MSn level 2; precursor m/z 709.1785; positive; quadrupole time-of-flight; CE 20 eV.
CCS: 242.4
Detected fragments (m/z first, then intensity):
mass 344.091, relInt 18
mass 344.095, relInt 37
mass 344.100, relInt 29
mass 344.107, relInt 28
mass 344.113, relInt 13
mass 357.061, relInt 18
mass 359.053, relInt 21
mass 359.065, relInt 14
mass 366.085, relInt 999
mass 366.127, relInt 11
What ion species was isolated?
[2M+Na]+
Neutral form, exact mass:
343.0944
Elemental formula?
C15H13F4N3O2
What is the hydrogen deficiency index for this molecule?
9
